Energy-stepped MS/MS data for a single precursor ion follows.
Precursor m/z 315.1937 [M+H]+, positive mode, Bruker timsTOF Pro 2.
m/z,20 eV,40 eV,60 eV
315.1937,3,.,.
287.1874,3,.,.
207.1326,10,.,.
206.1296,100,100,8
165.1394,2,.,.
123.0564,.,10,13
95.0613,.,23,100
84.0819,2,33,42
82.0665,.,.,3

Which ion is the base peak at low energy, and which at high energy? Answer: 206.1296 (C11H16N3O+) and 95.0613 (C5H7N2+), respectively.
{"fragments": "206.1296 C11H16N3O+; 123.0564 C6H7N2O+; 95.0613 C5H7N2+; 84.0819 C5H10N+", "formula": "C16H22N6O", "smiles": "Cn1ccc(CC(=O)N2CCCC2Cn2cc(C3CC3)nn2)n1"}
